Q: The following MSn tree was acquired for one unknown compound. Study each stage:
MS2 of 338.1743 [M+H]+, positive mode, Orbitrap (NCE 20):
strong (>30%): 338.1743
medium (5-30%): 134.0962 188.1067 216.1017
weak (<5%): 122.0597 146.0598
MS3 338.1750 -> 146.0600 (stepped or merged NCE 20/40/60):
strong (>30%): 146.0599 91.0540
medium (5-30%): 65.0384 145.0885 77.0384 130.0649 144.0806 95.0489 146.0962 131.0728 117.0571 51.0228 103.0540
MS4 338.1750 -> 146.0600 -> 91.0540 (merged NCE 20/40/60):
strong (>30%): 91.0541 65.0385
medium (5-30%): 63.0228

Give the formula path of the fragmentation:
C21H24NO3+ -(C12H16O2)-> C9H8NO+ -(C2HNO)-> C7H7+
1. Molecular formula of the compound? C21H23NO3
2. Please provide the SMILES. Cc1ccc(N2CC(C(=O)Oc3cc(C)ccc3C)CC2=O)c(C)c1
3. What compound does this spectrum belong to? 2,5-dimethylphenyl 1-(2,4-dimethylphenyl)-5-oxo-3-pyrrolidinecarboxylate
